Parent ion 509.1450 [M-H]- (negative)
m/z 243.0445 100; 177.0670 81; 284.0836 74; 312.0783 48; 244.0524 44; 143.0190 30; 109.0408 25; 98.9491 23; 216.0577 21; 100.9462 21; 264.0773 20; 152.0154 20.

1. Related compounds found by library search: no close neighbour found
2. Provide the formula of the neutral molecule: C26H21F3N4O4
3. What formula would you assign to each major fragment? 284.0836 C15H11FN3O2-, 244.0524 C12H7FN3O2-, 216.0577 C11H7FN3O-, 177.0670 C9H9N2O2-, 109.0408 C5H5N2O-
4. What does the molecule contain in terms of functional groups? amide, benzene ring, pyridine, aryl fluoride
5. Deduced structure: O=C(Nc1cc(Oc2cc(F)c(NC(=O)C3(C(=O)Nc4ccc(F)cc4)CC3)cc2F)ccn1)C1CC1
6. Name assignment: Altiratinib
7. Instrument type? Orbitrap ID-X
8. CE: 60% (normalized)
